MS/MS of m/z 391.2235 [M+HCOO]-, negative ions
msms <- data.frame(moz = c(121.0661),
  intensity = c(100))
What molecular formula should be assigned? C20H30N2O3
Which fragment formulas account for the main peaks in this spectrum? 121.0661 C8H9O-
Canonical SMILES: C1CCN(C(=O)C(C)C)CC1C(=O)NCCOc1c(C)cccc1C
Molecule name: N-[2-(2,6-dimethylphenoxy)ethyl]-1-(2-methylpropanoyl)piperidine-3-carboxamide
Instrument: Bruker timsTOF Pro 2
Which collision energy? 40 eV
CCS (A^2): 201.3
